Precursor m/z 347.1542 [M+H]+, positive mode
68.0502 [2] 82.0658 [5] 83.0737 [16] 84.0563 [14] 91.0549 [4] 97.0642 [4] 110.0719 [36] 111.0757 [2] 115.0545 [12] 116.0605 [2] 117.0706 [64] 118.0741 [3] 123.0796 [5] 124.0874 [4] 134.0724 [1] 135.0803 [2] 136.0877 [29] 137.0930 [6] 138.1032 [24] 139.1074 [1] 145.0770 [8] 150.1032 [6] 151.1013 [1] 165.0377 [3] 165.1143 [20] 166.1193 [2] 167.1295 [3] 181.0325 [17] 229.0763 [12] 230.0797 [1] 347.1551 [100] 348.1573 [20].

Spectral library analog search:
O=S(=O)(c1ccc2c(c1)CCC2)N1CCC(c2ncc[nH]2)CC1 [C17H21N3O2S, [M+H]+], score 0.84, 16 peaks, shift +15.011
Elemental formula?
C17H22N4O2S
Write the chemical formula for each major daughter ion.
165.1143 C8H13N4+, 138.1032 C7H12N3+, 136.0877 C7H10N3+, 117.0706 C9H9+, 110.0719 C5H8N3+
Which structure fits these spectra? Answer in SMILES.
Cn1cnnc1C1CCCN(S(=O)(=O)c2ccc3c(c2)CCC3)C1
MS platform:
Bruker timsTOF Pro 2
Energy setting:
40 eV
Collision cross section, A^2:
182.1
